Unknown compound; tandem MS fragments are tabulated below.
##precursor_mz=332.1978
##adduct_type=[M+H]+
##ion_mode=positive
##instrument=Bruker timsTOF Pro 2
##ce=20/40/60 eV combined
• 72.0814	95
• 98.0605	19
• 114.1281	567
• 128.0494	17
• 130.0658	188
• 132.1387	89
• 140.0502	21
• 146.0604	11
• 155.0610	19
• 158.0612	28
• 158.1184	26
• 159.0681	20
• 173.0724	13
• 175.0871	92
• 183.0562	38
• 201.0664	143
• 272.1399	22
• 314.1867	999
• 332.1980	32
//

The [M+H]+ assignment implies a neutral mass of 332.1978 - 1.0073 = 331.1905 Da.
Only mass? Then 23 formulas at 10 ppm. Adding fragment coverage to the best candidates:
C11H25N9OS +0.7 ppm, 80%
C9H27FN7O3P +2.5 ppm, 89%
C18H25N3O3 +2.8 ppm, 98%
C14H29F3NO2P +5.2 ppm, 86%
C13H26ClN7O +5.4 ppm, 80%
Fragment-based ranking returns C18H25N3O3; error = +2.8 ppm, RDBE = 8.
So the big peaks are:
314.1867 C18H24N3O2+, loss of water (H2O)
201.0664 C11H9N2O2+, loss of C7H17NO
183.0562 C11H7N2O+, loss of C7H19NO2
175.0871 C10H11N2O+, loss of C8H15NO2
132.1387 C7H18NO+, loss of C11H8N2O2
130.0658 C9H8N+, loss of C9H18N2O3
114.1281 C7H16N+, loss of C11H10N2O3
72.0814 C4H10N+, loss of C14H16N2O3
Likely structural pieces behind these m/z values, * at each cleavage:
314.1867 *C(C)(C)CN(C(=O)NCc1cc(=O)[nH]c2ccccc12)C(C)C
201.0664 *C(=O)NCc1cc(=O)[nH]c2ccccc12
175.0871 *NCc1cc(=O)[nH]c2ccccc12
132.1387 *N(CC(C)(C)O)C(C)C
Spectrum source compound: CC(C)N(CC(C)(C)O)C(=O)NCc1cc(=O)[nH]c2ccccc12, C18H25N3O3.
